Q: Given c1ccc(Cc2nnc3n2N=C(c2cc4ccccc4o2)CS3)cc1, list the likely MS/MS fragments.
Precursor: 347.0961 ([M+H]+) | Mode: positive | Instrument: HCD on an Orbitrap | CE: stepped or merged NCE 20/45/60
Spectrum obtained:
strong (>30%): 91.0541 117.0571 347.0957
medium (5-30%): 144.0442 145.0758 156.0441 204.0589
weak (<5%): 118.0650 157.0520 175.0324 188.0163 230.0381
